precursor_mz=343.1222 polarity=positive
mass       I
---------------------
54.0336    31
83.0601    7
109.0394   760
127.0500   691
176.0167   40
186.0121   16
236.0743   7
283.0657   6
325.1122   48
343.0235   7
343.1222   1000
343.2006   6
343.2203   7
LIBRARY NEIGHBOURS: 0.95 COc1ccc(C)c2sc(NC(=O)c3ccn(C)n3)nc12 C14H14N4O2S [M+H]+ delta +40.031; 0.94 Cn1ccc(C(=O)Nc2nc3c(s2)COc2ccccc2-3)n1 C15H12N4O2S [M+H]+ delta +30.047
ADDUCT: [M+H]+
FORMULA: C17H18N4O2S
FRAGMENTS: 325.1122 C17H17N4OS+; 176.0167 C9H6NOS+; 109.0394 C5H5N2O+
NEUTRAL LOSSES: H2O (water) to 325.1122
GROUPS: amide, benzene ring, pyrazole, thiazole
SMILES: c1cc(-c2csc(NC(=O)c3ccn(C)n3)n2)ccc1OCCC
INSTRUMENT: Orbitrap ID-X
COLLISION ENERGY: stepped or merged NCE 20/45/60
